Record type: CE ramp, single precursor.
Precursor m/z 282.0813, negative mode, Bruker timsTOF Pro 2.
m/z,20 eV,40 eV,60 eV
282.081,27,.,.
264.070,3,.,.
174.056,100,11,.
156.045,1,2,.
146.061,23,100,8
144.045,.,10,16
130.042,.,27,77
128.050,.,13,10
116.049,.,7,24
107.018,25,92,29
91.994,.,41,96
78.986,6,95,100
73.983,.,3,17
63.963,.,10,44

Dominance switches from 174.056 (C10H8NO2-) to 78.986 (CH3O2S-) across the collision energy range.
1. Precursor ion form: [M-H]-
2. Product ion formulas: 174.056 C10H8NO2-, 146.061 C9H8NO-, 144.045 C9H6NO-, 130.042 C9H6O-, 128.050 C9H6N-, 116.049 C8H6N-, 107.018 C3H7O2S-, 91.994 C2H4O2S-
3. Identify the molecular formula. C13H17NO4S
4. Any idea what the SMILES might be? c12ccccc1C(NC(=O)C(C)S(C)(=O)=O)C(O)C2
